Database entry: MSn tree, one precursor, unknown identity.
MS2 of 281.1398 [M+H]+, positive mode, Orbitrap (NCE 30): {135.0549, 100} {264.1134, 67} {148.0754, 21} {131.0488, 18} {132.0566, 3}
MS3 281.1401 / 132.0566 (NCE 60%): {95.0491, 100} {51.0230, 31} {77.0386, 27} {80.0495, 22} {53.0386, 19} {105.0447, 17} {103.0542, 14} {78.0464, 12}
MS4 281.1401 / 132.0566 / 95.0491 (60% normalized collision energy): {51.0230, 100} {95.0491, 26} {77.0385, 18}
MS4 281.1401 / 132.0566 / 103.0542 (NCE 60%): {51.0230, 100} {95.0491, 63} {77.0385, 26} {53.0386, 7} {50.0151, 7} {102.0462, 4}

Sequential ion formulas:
C16H17N4O+, minus C7H9N4 gives C9H8O+, minus C3H gives C6H7O+
C16H17N4O+, minus C7H9N4 gives C9H8O+, minus CHO gives C8H7+
Question: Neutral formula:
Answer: C16H16N4O
Question: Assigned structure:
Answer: CC(N)c1ccc(C(=O)Nc2ccnc3[nH]ccc23)cc1
